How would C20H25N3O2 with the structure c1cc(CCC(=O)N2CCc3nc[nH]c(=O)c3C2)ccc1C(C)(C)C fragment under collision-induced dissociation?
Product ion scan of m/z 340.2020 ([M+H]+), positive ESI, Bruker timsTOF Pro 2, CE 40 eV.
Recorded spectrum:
(80.051) 10; (84.082) 9; (105.071) 12; (108.045) 100; (112.077) 24; (123.056) 46; (125.072) 7; (133.065) 8; (135.056) 33; (147.118) 12; (152.083) 50; (284.140) 9.
